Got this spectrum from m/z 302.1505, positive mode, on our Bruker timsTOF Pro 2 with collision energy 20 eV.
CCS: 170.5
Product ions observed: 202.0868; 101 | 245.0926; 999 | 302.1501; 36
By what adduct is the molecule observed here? [M+H]+
Predicted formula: C16H19N3O3
Structure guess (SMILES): COc1ccc(-c2nc(CCNC(=O)N3CCC3)co2)cc1
What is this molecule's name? N-{2-[2-(4-methoxyphenyl)-1,3-oxazol-4-yl]ethyl}azetidine-1-carboxamide
